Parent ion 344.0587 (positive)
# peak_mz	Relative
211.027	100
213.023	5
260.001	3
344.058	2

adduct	[M+H]+
formula	C15H15F2NO2S2
smiles	O=S(Cc1nc(-c2c(F)cccc2F)cs1)C1CCOCC1
instrument	Bruker timsTOF Pro 2
collision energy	20 eV
ccs	171.6
